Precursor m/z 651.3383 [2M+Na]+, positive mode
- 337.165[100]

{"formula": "C17H22N4O2", "rdbe": "9", "instrument": "Bruker timsTOF Pro 2", "collision_energy": "40 eV", "ccs": "247.1"}
